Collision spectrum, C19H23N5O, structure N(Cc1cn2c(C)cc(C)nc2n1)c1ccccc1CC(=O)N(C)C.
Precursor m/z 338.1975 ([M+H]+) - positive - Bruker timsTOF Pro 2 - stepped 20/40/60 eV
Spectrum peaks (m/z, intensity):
big peaks, 30-100%: 160.088 [C9H10N3+] / 293.140 [C17H17N4O+]
mid-size peaks, 5-30%: 338.198 [C19H24N5O+] / 134.072 [C7H8N3+] / 107.061
small peaks, 0-5%: 320.187 [C19H22N5+] / 265.145 [C16H17N4+]
Collision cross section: 179.6
